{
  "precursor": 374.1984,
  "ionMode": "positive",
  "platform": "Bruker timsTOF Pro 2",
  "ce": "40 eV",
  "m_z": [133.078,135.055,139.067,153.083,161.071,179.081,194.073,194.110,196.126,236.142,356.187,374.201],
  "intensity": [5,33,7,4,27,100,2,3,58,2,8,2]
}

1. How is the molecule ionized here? [M+H]+
2. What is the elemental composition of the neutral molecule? C19H24FN5O2
3. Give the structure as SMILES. CC1Cc2c(C(=O)N3CCCN(c4cncc(F)c4)CC3)n[nH]c2C(C)O1
